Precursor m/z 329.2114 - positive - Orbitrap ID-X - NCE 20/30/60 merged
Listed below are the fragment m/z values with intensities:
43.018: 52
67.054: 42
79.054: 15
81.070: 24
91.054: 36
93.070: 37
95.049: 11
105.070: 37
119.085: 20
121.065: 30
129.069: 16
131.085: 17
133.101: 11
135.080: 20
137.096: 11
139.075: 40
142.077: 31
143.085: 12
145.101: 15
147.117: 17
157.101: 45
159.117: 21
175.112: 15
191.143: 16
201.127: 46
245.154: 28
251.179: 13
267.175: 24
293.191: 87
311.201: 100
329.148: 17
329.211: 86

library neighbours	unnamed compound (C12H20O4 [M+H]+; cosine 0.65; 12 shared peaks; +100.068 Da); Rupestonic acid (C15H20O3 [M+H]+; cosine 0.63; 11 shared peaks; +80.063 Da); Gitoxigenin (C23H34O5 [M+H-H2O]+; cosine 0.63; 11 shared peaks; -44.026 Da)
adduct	[M+H-H2O]+
formula	C21H30O4
fragments	311.201 C21H27O2+, 293.191 C21H25O+, 201.127 C14H17O+, 157.101 C12H13+, 43.018 C2H3O+
class	Oxosteroids
smiles	CC(=O)C1=CCC2C3CC=C4CC(O)CC(O)C4(C)C3C(O)CC12C
